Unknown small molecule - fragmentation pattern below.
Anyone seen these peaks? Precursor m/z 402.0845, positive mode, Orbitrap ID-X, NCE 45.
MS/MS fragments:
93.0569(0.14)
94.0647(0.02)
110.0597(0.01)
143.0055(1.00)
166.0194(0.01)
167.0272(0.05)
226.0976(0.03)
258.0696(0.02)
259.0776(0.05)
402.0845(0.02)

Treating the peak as [M+H]+ leaves a neutral of 402.0845 - 1.0073 = 401.0772 Da.
99 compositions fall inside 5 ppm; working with C20H17ClFN3OS (+1.8 ppm; RDBE 13).
Annotated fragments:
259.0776 C13H13N3OS+, loss of C7H5ClF
226.0976 C13H12N3O+, loss of C7H6ClFS
167.0272 C7H7N2OS+, loss of C13H11ClFN
143.0055 C7H5ClF+, loss of C13H13N3OS
93.0569 C6H7N+, loss of C14H11ClFN2OS
Each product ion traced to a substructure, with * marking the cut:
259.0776 *Sc1nc(=O)n(Cc2ccccn2)c2c1CCC2
226.0976 *c1nc(=O)n(Cc2ccccn2)c2c1CCC2
167.0272 *Sc1nc(=O)n(*)c2c1CCC2
143.0055 *Cc1c(F)cccc1Cl
The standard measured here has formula C20H17ClFN3OS and structure O=c1nc(SCc2c(F)cccc2Cl)c2c(n1Cc1ccccn1)CCC2.
